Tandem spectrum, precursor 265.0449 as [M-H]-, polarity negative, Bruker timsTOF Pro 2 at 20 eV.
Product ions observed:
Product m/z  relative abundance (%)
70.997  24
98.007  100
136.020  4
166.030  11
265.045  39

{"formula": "C12H11FN2O2S", "smiles": "c1(NC(=O)c2scnc2C)ccc(F)c(OC)c1"}
